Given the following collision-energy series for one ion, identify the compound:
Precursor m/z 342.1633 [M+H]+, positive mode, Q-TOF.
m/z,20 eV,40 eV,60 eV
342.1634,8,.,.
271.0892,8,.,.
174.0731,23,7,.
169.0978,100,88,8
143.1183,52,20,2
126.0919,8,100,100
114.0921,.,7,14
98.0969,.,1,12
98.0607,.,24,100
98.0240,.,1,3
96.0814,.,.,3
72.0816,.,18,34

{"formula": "C16H21F2N3O3", "smiles": "O=C(NCCOc1ccc(F)cc1F)NCCC(=O)N1CCCC1", "name": "1-[2-(2,4-difluorophenoxy)ethyl]-3-[3-oxo-3-(pyrrolidin-1-yl)propyl]urea"}
